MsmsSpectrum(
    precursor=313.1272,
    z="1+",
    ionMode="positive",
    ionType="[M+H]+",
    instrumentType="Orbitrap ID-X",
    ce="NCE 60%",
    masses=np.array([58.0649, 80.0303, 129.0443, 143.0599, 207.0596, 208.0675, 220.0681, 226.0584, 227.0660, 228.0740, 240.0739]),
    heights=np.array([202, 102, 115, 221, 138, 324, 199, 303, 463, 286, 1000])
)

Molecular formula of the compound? C14H15F3N4O. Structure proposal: C(C)NC(=O)CN(C)c1nc(C(F)(F)F)nc2ccccc12.
